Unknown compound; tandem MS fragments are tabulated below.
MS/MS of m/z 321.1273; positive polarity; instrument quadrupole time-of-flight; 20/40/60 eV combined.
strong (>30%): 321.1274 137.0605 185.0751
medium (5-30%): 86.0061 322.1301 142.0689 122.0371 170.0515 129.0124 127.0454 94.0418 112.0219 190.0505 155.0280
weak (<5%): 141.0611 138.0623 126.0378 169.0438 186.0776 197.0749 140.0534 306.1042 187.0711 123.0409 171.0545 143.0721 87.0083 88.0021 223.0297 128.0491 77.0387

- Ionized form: [M+H]+
- Monoisotopic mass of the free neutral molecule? 320.1195
- Which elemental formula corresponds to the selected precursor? C16H21N2O3S+
- Main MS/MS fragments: 185.0751 C8H13N2OS+, 170.0515 C7H10N2OS+, 142.0689 C7H12NS+, 137.0605 C8H9O2+, 129.0124 C4H5N2OS+, 127.0454 C6H9NS+, 122.0371 C7H6O2+, 86.0061 C3H4NS+
- Identify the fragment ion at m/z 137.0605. C8H9O2+
- What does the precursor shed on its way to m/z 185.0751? C8H8O2
- Top-ranked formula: C16H20N2O3S
- Rings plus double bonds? 8
- Does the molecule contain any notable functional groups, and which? amide, phenol, methoxy, benzene ring, thiazole
- Elucidated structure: COc1cc(CNC(=O)c2cnc(C(C)(C)C)s2)ccc1O
